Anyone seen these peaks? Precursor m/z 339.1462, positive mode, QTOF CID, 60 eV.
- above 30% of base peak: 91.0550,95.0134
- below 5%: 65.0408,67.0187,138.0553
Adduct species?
[M+H]+
Theoretical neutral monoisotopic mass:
338.1379
Proposed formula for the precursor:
C18H19N4O3+
Are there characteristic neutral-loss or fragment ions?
91.0550 = benzyl/tropylium
Which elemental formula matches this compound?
C18H18N4O3
Ring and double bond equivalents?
12
Which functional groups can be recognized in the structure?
amide; benzene ring; morpholine; furan
What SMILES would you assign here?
C1OCCN(C(=O)c2ccoc2)C1c1ncn(Cc2ccccc2)n1
